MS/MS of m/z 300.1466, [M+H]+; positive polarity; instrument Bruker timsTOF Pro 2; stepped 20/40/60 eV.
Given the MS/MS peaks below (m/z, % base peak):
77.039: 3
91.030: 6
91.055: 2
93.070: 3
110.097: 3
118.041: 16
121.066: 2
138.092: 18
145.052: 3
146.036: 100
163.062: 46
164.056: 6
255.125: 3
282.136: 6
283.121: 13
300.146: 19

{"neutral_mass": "299.1382", "precursor_ion": "C15H18N5O2+", "fragments": "283.121 C15H15N4O2+, 282.136 C15H16N5O+, 255.125 C14H15N4O+, 163.062 C7H7N4O+, 146.036 C7H4N3O+, 138.092 C8H12NO+, 118.041 C6H4N3+, 91.030 C5H3N2+", "neutral_losses": "H3N (ammonia) to 283.121; H2O (water) to 282.136; CH3NO (formamide (or NH3 + CO)) to 255.125", "formula": "C15H17N5O2", "rdbe": "10", "groups": "amide, lactam, imidazole, pyrimidine", "smiles": "O=C1CCC(NC(=O)c2cn3cccnc3n2)C(C2CC2)N1", "name": "N-[(2S,3R)-2-cyclopropyl-6-oxopiperidin-3-yl]imidazo[1,2-a]pyrimidine-2-carboxamide"}
